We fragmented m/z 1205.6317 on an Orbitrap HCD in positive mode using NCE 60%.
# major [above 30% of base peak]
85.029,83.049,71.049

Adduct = [M+H]+
Neutral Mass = 1204.6241
Formula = C59H96O25
Fragments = 85.029 C4H5O2+, 83.049 C5H7O+, 71.049 C4H7O+
Class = Lipids and lipid-like molecules > Prenol lipids
Np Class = Terpenoids; Triterpenoids
Smiles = C=C(C)C1CCC2(C(=O)OC3OC(COC4OC(CO)C(OC5OC(C)C(O)C(O)C5O)C(O)C4O)C(O)C(O)C3O)CCC3(C)C(CCC4C5(C)CCC(OC6OCC(O)C(O)C6OC6OC(C)C(O)C(O)C6O)C(C)(C)C5CCC43C)C12
Name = Cussosaponin C
